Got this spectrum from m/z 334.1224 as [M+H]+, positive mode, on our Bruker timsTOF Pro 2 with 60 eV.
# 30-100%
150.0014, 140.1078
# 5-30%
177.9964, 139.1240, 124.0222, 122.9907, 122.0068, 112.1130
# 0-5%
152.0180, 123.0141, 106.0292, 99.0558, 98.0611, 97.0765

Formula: C16H19N3O3S
Smiles: O=C(NCCN1CCCCCC1=O)c1cnc(-c2ccco2)s1
